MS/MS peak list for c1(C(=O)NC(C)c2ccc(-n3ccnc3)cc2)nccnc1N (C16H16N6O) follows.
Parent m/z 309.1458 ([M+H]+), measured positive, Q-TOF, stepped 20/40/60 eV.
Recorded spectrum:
strong (>30%): 171.0909 [C11H11N2+] 214.0983 [C12H12N3O+] 309.1475 [C16H17N6O+]
medium (5-30%): 144.0698 [C9H8N2+] 172.0899
weak (<5%): 156.0688 [C10H8N2+] 170.0722 [C10H8N3+] 188.1188 [C11H14N3+]
CCS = 184.6
